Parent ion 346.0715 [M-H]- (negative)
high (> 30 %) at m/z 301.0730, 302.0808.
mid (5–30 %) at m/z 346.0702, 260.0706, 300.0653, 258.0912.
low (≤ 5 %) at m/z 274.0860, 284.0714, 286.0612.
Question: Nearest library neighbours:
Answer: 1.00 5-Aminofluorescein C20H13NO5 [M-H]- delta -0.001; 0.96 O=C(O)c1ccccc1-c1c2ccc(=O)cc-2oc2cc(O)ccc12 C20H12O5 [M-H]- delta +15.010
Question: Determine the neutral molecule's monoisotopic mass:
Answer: 347.0794
Question: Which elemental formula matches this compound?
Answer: C20H13NO5
Question: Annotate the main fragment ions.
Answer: 302.0808 C19H12NO3-, 301.0730 C19H11NO3-, 300.0653 C19H10NO3-, 258.0912 C18H12NO-
Question: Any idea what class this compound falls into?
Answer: Organoheterocyclic compounds > Benzopyrans > 1-benzopyrans
Question: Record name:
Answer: 6-Aminofluorescein
Question: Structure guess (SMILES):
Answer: O1c2cc(O)ccc2C2(OC(=O)c3ccc(N)cc32)c2ccc(O)cc21
Question: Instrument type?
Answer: Orbitrap ID-X
Question: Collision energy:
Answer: 30% (normalized)
